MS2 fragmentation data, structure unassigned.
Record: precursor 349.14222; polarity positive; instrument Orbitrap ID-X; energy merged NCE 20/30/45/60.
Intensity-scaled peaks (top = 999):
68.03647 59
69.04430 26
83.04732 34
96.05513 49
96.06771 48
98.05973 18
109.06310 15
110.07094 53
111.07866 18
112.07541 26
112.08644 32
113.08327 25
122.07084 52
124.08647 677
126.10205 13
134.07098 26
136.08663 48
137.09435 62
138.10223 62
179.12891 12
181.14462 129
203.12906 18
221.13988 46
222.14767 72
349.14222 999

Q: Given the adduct [M+H]+, what is the neutral mass? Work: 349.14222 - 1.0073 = 348.1349 Da.
Of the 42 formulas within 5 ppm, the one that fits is C17H21ClN4O2 (-1.0 ppm, RDBE 9).
Product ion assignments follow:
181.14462 C9H17N4+, loss of C8H5ClO2
138.10223 C7H12N3+, loss of C10H10ClNO2
137.09435 C7H11N3+, loss of C10H11ClNO2
124.08647 C6H10N3+, loss of C11H12ClNO2
68.03647 C3H4N2+, loss of C14H18ClN2O2
Substructures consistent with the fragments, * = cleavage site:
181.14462 *N1CCN(c2nccn2CC)CC1
68.03647 *c1nccn1*
This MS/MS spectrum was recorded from CCn1ccnc1N1CCN(C(=O)COc2ccc(Cl)cc2)CC1, which has the formula C17H21ClN4O2.
